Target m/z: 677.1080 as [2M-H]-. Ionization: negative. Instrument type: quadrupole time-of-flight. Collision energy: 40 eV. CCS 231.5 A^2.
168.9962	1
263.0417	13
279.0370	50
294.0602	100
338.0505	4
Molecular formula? C15H14FNO5S. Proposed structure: COc1ccc(CC(=O)O)cc1S(=O)(=O)Nc1cccc(F)c1.
